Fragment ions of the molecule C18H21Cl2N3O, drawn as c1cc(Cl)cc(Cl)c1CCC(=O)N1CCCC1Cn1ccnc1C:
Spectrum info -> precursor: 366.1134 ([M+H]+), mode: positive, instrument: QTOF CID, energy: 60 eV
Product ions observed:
82.065=7; 83.073=3; 84.081=28; 97.088=3; 102.047=5; 123.000=3; 125.084=4; 137.016=10; 158.977=100; 172.993=18; 284.062=5
Ion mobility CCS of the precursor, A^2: 174.8
